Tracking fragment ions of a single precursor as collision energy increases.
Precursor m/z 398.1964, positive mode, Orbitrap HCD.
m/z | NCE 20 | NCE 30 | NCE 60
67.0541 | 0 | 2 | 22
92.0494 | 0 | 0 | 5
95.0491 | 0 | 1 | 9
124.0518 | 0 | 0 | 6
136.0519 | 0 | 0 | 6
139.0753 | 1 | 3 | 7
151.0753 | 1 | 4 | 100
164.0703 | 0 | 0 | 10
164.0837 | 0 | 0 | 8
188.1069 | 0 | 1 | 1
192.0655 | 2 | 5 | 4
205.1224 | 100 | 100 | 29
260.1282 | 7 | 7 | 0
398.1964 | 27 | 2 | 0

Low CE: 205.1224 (C13H17O2+) most intense. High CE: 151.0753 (C9H11O2+) most intense.
1. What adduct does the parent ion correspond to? [M+H]+
2. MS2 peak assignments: 205.1224 C13H17O2+; 164.0703 C9H10NO2+; 151.0753 C9H11O2+; 67.0541 C5H7+
3. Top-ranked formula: C23H27NO5
4. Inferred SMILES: CCOC(=O)c1ccc(NC(=O)C2(c3ccc(OC)c(OC)c3)CCCC2)cc1
